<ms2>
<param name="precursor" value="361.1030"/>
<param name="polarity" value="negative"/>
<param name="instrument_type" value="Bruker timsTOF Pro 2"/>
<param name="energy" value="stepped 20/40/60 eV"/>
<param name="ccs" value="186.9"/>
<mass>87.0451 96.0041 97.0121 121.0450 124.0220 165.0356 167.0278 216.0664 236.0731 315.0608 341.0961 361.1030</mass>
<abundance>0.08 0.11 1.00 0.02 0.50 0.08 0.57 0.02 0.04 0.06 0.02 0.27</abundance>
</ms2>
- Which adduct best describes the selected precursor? [M-H]-
- Give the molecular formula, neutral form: C18H19FN2O3S
- Fragment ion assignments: 167.0278 C7H7N2OS-, 124.0220 C6H6NS-, 96.0041 C5H4S-
- Substructure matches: ester; amide; benzene ring; thiazole; aryl fluoride
- Structure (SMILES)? CCOC(=O)CC(NC(=O)c1scnc1C1CC1)c1ccc(F)cc1
- Proposed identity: ethyl 3-[(4-cyclopropyl-1,3-thiazol-5-yl)formamido]-3-(4-fluorophenyl)propanoate
